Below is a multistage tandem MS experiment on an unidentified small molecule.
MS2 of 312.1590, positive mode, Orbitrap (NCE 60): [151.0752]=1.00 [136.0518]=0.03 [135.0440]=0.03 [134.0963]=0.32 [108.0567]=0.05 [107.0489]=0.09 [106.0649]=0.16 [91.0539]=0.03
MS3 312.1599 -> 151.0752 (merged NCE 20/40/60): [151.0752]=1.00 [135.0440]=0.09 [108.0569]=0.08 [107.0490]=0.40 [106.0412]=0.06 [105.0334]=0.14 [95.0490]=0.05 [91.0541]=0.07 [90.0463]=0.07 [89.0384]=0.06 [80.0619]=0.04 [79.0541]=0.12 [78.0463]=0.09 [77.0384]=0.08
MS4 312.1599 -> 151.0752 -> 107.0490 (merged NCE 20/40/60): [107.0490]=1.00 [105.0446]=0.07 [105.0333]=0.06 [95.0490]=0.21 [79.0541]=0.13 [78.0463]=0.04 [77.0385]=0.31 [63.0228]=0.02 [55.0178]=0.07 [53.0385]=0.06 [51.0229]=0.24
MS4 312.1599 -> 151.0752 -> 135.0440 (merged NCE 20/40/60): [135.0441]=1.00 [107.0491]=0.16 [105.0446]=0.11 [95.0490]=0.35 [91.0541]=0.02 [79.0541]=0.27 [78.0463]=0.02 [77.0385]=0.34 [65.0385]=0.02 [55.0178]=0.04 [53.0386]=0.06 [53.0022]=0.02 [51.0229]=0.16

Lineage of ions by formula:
C19H22NO3+ -(C10H11NO)-> C9H11O2+ -(C2H4O)-> C7H7O+
C19H22NO3+ -(C10H11NO)-> C9H11O2+ -(CH4)-> C8H7O2+
Determine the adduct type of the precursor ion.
[M+H]+
Write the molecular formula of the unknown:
C19H21NO3
What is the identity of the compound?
N-(2,3-dihydro-1H-inden-5-yl)-2-(3,4-dimethoxyphenyl)acetamide
Resolved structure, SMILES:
COc1ccc(CC(=O)Nc2ccc3c(c2)CCC3)cc1OC
